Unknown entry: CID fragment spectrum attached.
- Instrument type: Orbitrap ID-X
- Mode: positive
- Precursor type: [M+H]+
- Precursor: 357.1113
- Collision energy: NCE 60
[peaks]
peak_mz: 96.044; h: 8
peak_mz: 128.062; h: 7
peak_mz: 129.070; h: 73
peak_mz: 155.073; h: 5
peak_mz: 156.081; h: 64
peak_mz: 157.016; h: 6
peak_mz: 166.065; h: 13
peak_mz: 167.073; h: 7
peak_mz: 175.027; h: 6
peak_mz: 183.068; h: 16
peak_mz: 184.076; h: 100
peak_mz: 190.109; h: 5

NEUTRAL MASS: 356.1040
PRECURSOR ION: C18H18ClN4O2+
FRAGMENTS: 184.076 C12H10NO+; 167.073 C12H9N+; 166.065 C12H8N+; 156.081 C11H10N+; 96.044 C5H6NO+
FORMULA: C18H17ClN4O2
RDBE: 12
GROUPS: amide; benzene ring; pyridine; pyrazole; aryl chloride
SMILES: CCn1cc(Cl)c(C(=O)NCc2cccnc2Oc2ccccc2)n1
NAME: 4-CHLORO-1-ETHYL-N-[(2-PHENOXYPYRIDIN-3-YL)METHYL]-1H-PYRAZOLE-3-CARBOXAMIDE
